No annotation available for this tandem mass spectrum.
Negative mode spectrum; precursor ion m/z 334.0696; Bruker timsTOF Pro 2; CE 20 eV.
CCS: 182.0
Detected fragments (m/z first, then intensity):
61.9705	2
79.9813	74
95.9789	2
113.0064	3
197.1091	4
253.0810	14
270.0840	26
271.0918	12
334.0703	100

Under [M-H]-, neutral M equals 334.0696 + 1.0073 = 335.0769 Da.
Candidates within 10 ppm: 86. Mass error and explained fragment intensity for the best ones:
C9H16F3N3O5S +1.8 ppm, 97%
C15H17N3O2S2 +2.0 ppm, 98%
C14H19ClFNO3S +3.2 ppm, 95%
Result: C15H17N3O2S2 explains the most MS/MS signal at +2.0 ppm, RDBE 9.
Observed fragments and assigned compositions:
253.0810 C15H13N2S-, loss of H3NO2S
79.9813 H2NO2S-, loss of C15H14N2S
Which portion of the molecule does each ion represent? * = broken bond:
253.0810 *c1cnc(NCC2CC23CCc2ccccc23)s1
79.9813 *S(N)(=O)=O
Taken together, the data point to NS(=O)(=O)c1cnc(NCC2CC23CCc2ccccc23)s1 (C15H17N3O2S2).
Stereo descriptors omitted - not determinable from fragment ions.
